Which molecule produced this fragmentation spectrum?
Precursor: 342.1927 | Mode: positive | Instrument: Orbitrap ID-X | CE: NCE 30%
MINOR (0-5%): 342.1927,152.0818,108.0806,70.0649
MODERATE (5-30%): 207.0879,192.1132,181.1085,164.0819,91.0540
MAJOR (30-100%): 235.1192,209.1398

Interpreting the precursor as [M+H]+ gives M = 342.1927 - 1.0073, i.e. 341.1854 Da.
With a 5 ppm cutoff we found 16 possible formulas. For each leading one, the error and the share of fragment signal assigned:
C18H23N5O2 +0.7 ppm, 100%
C15H24FN5O3 -2.6 ppm, 100%
C13H24ClN9 +3.2 ppm, 100%
While C18H23N5O2 and C13H24ClN9 explain an equal share of the peaks, the assignment goes to C18H23N5O2 (+0.7 ppm, RDBE 10).
The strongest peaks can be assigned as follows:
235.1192 C11H15N4O2+, loss of C7H9N
209.1398 C10H17N4O+, loss of C8H7NO
207.0879 C9H11N4O2+, loss of C9H13N
192.1132 C10H14N3O+, loss of C8H10N2O
181.1085 C8H13N4O+, loss of C10H11NO
Interpreted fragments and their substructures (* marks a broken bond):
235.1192 *C(=O)NC1CCN(c2nccnc2OCC)C1
209.1398 *NC1CCN(c2nccnc2OCC)C1
207.0879 *Oc1nccnc1N1CCC(NC(*)=O)C1
192.1132 *C1CCN(c2nccnc2OCC)C1
Annotated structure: 1-BENZYL-3-[1-(3-ETHOXYPYRAZIN-2-YL)PYRROLIDIN-3-YL]UREA (C18H23N5O2), CCOc1nccnc1N1CCC(NC(=O)NCc2ccccc2)C1
